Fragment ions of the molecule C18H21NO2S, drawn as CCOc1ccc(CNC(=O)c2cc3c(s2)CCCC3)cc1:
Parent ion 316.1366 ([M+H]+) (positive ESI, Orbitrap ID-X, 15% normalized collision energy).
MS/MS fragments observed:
```text
107.049: I = 3 "C7H7O+"
135.081: I = 100 "C9H11O+"
165.037: I = 60 "C9H9OS+"
194.064: I = 9 "C10H12NOS+"
316.137: I = 7 "C18H22NO2S+"
```
